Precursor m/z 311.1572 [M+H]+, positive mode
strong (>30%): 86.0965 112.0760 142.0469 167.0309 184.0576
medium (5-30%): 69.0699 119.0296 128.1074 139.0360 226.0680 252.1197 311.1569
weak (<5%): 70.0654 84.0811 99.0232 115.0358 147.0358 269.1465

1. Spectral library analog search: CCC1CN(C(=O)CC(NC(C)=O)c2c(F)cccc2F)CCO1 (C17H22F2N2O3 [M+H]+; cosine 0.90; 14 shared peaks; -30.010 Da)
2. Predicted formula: C16H20F2N2O2
3. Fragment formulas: 184.0576 C9H8F2NO+; 167.0309 C9H5F2O+; 142.0469 C7H6F2N+; 112.0760 C6H10NO+; 86.0965 C5H12N+
4. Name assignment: N-[1-(2,4-difluorophenyl)-3-(2-methylpyrrolidin-1-yl)-3-oxopropyl]acetamide
5. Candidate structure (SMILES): CC(=O)NC(CC(=O)N1CCCC1C)c1ccc(F)cc1F
6. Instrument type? Bruker timsTOF Pro 2
7. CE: stepped 20/40/60 eV
8. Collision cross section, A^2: 171.1
